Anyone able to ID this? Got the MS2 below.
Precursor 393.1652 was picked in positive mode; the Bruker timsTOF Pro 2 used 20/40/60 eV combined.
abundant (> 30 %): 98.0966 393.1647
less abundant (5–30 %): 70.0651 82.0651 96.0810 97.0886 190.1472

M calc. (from [M+H]+): 393.1652 - 1.0073 = 392.1579 Da
Elemental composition C20H25FN2O3S (+2.4 ppm, RDBE 9), picked from 130 formulas within 10 ppm.
Breaking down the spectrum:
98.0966 C6H12N+, loss of C14H14FNO3S
97.0886 C6H11N+, loss of C14H15FNO3S
96.0810 C6H10N+, loss of C14H16FNO3S
82.0651 C5H8N+, loss of C15H18FNO3S
70.0651 C4H8N+, loss of C16H18FNO3S
Top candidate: 3-fluoro-4-methoxy-2-methyl-N-(1-methylpiperidin-4-yl)-N-phenylbenzene-1-sulfonamide, C20H25FN2O3S, SMILES COc1ccc(S(=O)(=O)N(c2ccccc2)C2CCN(C)CC2)c(C)c1F
